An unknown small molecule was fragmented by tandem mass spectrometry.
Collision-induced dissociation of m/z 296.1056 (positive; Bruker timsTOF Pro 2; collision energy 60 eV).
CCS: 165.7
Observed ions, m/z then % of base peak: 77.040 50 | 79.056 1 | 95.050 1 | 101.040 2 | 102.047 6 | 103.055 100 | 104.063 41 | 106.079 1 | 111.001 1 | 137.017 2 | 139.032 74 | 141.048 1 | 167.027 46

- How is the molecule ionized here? [M+H]+
- State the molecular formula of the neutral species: C15H18ClNO3
- Compound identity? 2-[1-(2-chloro-3,4-dimethylbenzamido)cyclobutyl]acetic acid
- Candidate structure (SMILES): Cc1ccc(C(=O)NC2(CC(=O)O)CCC2)c(Cl)c1C
